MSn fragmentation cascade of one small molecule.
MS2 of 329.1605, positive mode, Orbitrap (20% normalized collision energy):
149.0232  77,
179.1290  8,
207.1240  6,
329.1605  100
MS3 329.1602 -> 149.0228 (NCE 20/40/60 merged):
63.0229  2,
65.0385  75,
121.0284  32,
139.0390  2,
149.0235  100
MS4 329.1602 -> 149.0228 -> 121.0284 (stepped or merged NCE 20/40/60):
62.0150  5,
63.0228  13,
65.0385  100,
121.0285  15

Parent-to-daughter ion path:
C17H21N4O3+ -(C9H16N4)-> C8H5O3+ -(CO)-> C7H5O2+
adduct: [M+H]+
formula: C17H20N4O3
smiles: CCn1cnnc1C1CCN(C(=O)c2ccc3c(c2)OCO3)CC1
